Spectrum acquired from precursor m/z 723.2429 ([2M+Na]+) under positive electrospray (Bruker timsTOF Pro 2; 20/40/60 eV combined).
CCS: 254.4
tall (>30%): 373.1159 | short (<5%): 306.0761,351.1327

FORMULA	C20H18N2O4
PRECURSOR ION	C40H36N4NaO8+
FRAGMENTS	373.1159 C20H18N2NaO4+
SMILES	CCNC(=O)c1cccc(CNC(=O)c2cc3ccccc3c(=O)o2)c1
